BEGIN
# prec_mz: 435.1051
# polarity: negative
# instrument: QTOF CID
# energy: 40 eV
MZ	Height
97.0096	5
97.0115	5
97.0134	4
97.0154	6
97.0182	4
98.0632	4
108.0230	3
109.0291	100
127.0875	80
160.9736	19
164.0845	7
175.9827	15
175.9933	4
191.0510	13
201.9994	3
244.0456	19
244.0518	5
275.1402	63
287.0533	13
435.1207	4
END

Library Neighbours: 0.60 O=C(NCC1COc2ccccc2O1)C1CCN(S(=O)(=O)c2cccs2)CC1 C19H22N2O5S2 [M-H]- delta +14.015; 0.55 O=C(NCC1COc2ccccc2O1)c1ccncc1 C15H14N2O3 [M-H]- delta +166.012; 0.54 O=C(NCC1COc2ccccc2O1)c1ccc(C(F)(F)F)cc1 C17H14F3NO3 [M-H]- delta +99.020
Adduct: [M-H]-
Candidate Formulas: C20H24N2O5S2 (-0.7 ppm), C14H25N6O4PS2 (+1.7 ppm), C17H25O11P (-2.5 ppm); 280 CHNOPSFCl formulas within 10 ppm
Formula: C20H24N2O5S2
Smiles: Cc1ccc(S(=O)(=O)N2CCCC(C(=O)NCC3COc4ccccc4O3)C2)s1
